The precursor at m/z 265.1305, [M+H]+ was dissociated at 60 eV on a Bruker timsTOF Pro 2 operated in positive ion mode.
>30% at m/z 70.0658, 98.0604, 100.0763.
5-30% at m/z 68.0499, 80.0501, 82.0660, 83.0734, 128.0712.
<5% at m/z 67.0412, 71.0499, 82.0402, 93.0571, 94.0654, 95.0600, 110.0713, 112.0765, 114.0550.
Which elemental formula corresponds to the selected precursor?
C12H17N4O3+
Label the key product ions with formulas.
100.0763 C5H10NO+, 98.0604 C5H8NO+, 83.0734 C5H9N+, 70.0658 C4H8N+, 68.0499 C4H6N+
Suggest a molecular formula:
C12H16N4O3
What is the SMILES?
O=C(O)C1CCCN1C(=O)Cn1cc(C2CC2)nn1
